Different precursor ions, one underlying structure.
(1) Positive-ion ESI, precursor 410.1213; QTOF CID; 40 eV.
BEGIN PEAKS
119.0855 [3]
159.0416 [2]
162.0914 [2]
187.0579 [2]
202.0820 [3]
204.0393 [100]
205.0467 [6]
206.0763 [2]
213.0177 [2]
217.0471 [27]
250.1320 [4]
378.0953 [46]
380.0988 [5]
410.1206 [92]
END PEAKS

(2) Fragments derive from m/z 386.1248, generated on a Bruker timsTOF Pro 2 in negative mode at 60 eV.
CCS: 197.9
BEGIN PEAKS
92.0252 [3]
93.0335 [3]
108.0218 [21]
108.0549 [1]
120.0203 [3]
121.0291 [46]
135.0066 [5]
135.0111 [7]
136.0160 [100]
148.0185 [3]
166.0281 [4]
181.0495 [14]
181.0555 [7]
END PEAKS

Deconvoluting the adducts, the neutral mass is 387.1321 from 410.1213 as [M+Na]+, 387.1321 from 386.1248 as [M-H]-.
formula: C20H21NO7
fragments: from the [M-H]- precursor, 181.0495 C9H9O4-, 136.0160 C7H4O3-, 135.0066 C7H3O3-, 121.0291 C7H5O2-, 108.0218 C6H4O2-
name: methyl 2-{[(3,4-dihydro-2H-1,5-benzodioxepin-7-yl)carbamoyl]methoxy}-4-methoxybenzoate
smiles: COC(=O)c1ccc(OC)cc1OCC(=O)Nc1ccc2c(c1)OCCCO2
